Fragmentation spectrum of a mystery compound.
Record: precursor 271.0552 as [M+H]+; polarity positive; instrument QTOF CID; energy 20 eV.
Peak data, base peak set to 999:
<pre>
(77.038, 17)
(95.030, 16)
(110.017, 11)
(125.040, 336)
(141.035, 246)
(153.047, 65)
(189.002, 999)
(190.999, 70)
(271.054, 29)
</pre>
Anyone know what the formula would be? C11H11FN2O3S
2D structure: COc1cc(S(=O)(=O)n2ccc(C)n2)ccc1F
